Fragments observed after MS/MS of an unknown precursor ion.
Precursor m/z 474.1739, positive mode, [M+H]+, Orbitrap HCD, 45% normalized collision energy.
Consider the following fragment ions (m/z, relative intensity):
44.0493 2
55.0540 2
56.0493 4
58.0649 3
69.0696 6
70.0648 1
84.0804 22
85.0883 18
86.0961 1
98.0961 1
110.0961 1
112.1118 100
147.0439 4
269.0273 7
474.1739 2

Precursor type [M+H]+; M(neutral) = 474.1739 - 1.0073 = 473.1666 Da.
Entry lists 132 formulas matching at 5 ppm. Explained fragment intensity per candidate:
C21H27N7O2S2 -0.3 ppm, 100%
C26H21F2N5O2 +0.6 ppm, 100%
C17H24FN7O8 -0.9 ppm, 100%
C22H26F3NO7 +1.0 ppm, 100%
C28H27NO4S +1.2 ppm, 100%
Explained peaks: C28H27NO4S ties C21H27N7O2S2. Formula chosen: C28H27NO4S (+1.2 ppm, RDBE 16).
So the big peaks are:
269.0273 C15H9O3S+, loss of C13H19NO
112.1118 C7H14N+, loss of C21H14O4S
85.0883 C5H11N+, loss of C23H17O4S
84.0804 C5H10N+, loss of C23H18O4S; tetrahydropyridinium (piperidine type)
69.0696 C5H9+, loss of C23H19NO4S
Chemical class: Organooxygen compounds / Carbonyl compounds
So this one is raloxifene, C28H27NO4S, with SMILES O=C(c1ccc(OCCN2CCCCC2)cc1)c1c(-c2ccc(O)cc2)sc2cc(O)ccc12.
